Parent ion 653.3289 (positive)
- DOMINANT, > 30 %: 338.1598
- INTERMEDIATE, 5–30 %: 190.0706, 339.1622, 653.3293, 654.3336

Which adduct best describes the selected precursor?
[2M+Na]+
Neutral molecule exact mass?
315.1695
Formula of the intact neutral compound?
C16H21N5O2
Annotate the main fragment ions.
338.1598 C16H21N5NaO2+; 190.0706 C6H9N5NaO+
Which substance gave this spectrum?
N-(1-methoxy-2-phenylpropan-2-yl)-4H,5H,6H,7H-[1,2,4]triazolo[1,5-a]pyrimidine-2-carboxamide
Translate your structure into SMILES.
COCC(C)(NC(=O)c1nc2n(n1)CCCN2)c1ccccc1
Instrument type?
Bruker timsTOF Pro 2
CE:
20/40/60 eV combined
CCS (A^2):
261.4
